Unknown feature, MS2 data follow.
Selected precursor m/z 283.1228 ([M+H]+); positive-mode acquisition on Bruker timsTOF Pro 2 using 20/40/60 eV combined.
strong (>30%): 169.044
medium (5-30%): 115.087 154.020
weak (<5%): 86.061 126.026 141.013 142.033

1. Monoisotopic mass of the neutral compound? 282.1150
2. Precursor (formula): C12H19N4O2S+
3. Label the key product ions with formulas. 169.044 C7H9N2OS+; 154.020 C6H6N2OS+; 115.087 C5H11N2O+
4. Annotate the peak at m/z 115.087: C5H11N2O+
5. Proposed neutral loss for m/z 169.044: C5H10N2O
6. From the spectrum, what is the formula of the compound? C12H18N4O2S
7. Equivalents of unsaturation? 6
8. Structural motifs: amide, urea, thiazole
9. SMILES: CCc1nc(NC(=O)N2CC(C)(C(N)=O)C2)sc1C
